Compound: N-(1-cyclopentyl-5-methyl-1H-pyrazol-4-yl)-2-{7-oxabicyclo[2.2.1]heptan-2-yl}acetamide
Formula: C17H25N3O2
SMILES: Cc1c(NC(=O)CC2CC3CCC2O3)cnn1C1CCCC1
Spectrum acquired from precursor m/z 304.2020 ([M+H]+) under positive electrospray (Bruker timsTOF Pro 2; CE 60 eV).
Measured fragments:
strong (>30%): 77.039 [C6H5+] 81.045 [C4H5N2+] 91.055 [C7H7+] 93.070 [C7H9+] 98.072 [C4H8N3+]
medium (5-30%): 67.054 [C5H7+] 79.054 [C6H7+] 95.086 [C7H11+] 96.056 [C4H6N3+] 124.051 [C5H6N3O+]
weak (<5%): 69.070 [C5H9+] 236.139 [C12H18N3O2+]
